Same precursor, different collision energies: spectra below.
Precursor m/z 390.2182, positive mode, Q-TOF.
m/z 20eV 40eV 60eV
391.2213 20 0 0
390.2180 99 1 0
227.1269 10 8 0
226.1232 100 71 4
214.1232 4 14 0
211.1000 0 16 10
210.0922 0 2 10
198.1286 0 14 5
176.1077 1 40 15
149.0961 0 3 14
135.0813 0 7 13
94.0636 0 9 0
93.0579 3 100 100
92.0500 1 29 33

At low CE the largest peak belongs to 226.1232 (C15H16NO+); by high CE, 93.0579 (C6H7N+) is largest.
- Identify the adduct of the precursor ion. [M+H]+
- Assign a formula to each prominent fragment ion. 226.1232 C15H16NO+; 214.1232 C14H16NO+; 211.1000 C14H13NO+; 210.0922 C14H12NO+; 198.1286 C14H16N+; 176.1077 C11H14NO+; 149.0961 C10H13O+; 135.0813 C9H11O+
- Which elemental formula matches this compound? C24H27N3O2
- Any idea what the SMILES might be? c1ccc(COc2c(C)cc(CNC3CCOC3c3cccnc3)cc2C)nc1
